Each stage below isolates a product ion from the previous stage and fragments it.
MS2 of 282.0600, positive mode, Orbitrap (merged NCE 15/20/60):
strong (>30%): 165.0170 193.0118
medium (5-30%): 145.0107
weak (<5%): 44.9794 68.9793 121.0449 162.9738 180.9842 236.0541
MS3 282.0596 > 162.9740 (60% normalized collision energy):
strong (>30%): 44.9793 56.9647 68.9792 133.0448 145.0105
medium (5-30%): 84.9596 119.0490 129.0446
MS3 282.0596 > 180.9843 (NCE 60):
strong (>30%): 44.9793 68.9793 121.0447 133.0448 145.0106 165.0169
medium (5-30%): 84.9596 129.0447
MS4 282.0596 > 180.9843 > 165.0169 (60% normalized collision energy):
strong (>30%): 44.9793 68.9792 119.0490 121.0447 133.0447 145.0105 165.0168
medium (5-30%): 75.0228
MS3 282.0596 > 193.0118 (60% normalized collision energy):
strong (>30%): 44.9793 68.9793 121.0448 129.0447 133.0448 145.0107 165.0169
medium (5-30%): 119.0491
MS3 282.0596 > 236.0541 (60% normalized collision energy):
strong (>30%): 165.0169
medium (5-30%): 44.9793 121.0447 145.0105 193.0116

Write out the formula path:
C13H13FNO3S+ -(C3H7NO2)-> C10H6FOS+
C13H13FNO3S+ -(CH2O2)-> C12H11FNOS+
1. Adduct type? [M+H]+
2. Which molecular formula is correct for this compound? C13H12FNO3S
3. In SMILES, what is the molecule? Cc1c(C(=O)NC(C)C(=O)O)sc2ccc(F)cc12
